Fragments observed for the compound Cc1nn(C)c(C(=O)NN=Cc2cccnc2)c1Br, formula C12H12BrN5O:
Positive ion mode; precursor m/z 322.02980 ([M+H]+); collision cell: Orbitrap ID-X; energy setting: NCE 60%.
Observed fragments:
Intense (over 30%) at m/z 105.04433 [C6H5N2+]	200.96558 [C6H6BrN2O+].
Moderate (5 to 30%) at m/z 79.04125 [C5H5N+]	92.04905	96.06782 [C5H8N2+]	131.94385.
